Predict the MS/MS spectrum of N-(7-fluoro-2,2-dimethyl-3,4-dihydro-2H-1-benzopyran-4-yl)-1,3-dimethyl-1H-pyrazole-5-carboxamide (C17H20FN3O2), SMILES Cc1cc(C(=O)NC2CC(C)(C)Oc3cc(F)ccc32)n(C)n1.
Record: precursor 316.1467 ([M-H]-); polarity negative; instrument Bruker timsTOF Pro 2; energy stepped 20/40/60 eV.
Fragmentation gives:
260.084	100
316.147	27
136.021	23
111.026	8
81.047	4
138.067	4
176.052	3
152.052	3
116.015	2
95.062	2
